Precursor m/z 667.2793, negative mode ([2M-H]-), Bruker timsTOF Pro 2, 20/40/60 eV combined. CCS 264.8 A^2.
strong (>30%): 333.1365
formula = C19H18N4O2
rdbe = 13
